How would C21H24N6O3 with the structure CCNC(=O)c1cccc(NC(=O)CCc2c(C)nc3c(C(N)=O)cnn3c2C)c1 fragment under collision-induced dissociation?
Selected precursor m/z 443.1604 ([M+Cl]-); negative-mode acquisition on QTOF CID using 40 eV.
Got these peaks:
Mass         Abund %      annotation
--------------------------------------
243.089      100          C12H11N4O2-
241.073      8            C12H9N4O2-
226.061      4            C12H8N3O2-
217.110      25           C11H13N4O-
201.079      6            C10H9N4O-
200.083      6            C11H10N3O-
190.079      2
163.087      36           C9H11N2O-
